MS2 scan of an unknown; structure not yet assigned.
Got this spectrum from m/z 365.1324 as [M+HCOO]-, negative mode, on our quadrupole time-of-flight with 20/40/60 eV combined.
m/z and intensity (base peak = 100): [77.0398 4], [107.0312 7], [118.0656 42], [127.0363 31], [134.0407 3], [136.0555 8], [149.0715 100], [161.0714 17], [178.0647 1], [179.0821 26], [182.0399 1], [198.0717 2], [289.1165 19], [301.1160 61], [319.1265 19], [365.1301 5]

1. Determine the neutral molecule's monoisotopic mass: 320.1336
2. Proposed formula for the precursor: C18H19F2N2O4-
3. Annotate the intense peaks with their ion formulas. 301.1160 C17H15F2N2O-; 149.0715 C8H9N2O-; 118.0656 C8H8N-
4. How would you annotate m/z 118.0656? C8H8N-
5. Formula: C17H18F2N2O2
6. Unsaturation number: 9
7. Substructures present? alcohol, urea, benzene ring, aryl fluoride
8. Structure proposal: c1(C(CO)NC(=O)NCCc2cc(F)ccc2F)ccccc1
